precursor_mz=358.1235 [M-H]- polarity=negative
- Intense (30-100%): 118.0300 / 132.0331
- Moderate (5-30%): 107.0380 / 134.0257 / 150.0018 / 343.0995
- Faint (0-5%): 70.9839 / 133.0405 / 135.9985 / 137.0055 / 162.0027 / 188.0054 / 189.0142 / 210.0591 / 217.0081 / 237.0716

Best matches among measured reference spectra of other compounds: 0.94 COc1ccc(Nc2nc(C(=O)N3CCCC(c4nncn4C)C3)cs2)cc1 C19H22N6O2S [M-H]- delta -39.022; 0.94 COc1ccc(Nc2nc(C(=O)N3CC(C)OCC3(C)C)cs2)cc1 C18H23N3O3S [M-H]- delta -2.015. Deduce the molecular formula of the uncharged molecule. C18H21N3O3S. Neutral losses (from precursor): CH3 (a methyl radical) to 343.0995. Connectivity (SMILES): COc1ccc(Nc2nc(C(=O)N3CCOCC3C3CC3)cs2)cc1. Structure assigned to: 4-(3-cyclopropylmorpholine-4-carbonyl)-N-(4-methoxyphenyl)-1,3-thiazol-2-amine. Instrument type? Bruker timsTOF Pro 2. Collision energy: 60 eV. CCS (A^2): 186.5.
